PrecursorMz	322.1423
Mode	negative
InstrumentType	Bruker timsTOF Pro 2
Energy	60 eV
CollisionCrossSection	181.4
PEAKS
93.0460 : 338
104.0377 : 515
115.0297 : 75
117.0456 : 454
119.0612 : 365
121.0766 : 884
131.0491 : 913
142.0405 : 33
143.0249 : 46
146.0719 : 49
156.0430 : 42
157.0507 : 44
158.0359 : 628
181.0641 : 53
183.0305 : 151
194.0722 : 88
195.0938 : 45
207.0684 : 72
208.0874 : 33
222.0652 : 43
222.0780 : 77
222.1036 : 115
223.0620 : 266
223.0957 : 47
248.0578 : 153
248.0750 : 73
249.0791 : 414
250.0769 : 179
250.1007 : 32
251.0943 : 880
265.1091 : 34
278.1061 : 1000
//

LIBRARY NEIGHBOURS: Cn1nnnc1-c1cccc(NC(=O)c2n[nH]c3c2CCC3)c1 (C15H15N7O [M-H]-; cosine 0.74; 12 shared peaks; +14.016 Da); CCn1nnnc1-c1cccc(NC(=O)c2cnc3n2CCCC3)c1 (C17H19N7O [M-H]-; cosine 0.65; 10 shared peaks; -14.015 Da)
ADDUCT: [M-H]-
FORMULA: C16H17N7O
PRECURSOR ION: C16H16N7O-
SMILES: Cn1nnnc1-c1cccc(NC(=O)c2[nH]nc3c2CCCC3)c1
